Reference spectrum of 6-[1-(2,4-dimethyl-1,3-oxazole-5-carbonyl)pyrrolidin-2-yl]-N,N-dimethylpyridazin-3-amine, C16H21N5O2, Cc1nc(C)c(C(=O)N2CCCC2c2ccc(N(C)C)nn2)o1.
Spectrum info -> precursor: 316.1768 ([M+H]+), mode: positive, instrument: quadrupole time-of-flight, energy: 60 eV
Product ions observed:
LARGE (> 30 %)	77.0386; 79.0545; 91.0545; 106.0653; 118.0530; 118.0655; 119.0614; 131.0608; 132.0684; 132.0814; 133.0759; 160.0873; 161.0949; 176.1189
MEDIUM (5–30 %)	117.0571; 146.0717
